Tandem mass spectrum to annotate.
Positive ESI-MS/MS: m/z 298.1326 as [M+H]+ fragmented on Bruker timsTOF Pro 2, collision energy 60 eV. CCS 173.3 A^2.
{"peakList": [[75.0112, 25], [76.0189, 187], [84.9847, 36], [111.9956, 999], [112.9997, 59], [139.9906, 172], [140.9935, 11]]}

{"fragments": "139.9906 C6H3ClNO+; 111.9956 C5H3ClN+; 76.0189 C5H2N+", "formula": "C14H20ClN3O2", "rdbe": "6", "smiles": "CC1CN(C(=O)c2cncc(Cl)c2)CC(C)N1CCO"}
